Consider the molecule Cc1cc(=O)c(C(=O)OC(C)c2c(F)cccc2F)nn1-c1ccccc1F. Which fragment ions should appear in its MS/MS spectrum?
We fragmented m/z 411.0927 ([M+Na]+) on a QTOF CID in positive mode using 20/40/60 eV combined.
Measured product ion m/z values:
m/z;Abund
141.051;0.04
227.059;0.18
271.049;1.00
411.094;0.62
CCS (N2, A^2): 196.5
